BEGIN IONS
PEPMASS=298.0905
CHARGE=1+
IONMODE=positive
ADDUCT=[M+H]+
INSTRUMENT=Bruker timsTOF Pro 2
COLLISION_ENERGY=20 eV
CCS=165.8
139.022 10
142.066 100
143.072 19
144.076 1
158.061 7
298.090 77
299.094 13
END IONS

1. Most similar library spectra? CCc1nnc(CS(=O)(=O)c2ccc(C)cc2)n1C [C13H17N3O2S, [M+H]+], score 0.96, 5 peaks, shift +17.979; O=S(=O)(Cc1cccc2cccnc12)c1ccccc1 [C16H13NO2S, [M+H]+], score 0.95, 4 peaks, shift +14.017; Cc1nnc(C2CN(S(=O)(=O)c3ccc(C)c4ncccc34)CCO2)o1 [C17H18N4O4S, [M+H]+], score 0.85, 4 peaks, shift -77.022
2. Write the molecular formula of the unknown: C17H15NO2S
3. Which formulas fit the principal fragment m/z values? 142.066 C10H8N+; 139.022 C7H7OS+
4. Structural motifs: sulfone, benzene ring, pyridine
5. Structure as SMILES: Cc1ccc(S(=O)(=O)Cc2cccc3cccnc23)cc1
